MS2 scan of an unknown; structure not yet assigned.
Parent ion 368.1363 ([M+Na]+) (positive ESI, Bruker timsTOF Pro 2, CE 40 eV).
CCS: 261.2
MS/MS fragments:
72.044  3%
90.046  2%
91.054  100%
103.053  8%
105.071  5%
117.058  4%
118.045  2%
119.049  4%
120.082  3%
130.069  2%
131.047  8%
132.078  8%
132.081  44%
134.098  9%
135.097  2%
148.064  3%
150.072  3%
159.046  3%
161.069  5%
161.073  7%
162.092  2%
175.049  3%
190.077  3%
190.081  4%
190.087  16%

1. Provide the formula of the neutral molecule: C21H19N3O2
2. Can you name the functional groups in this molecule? amide, nitrile, benzene ring
3. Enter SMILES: Cc1ccc(-c2nc(CCNC(=O)c3cc(C#N)ccc3C)co2)cc1
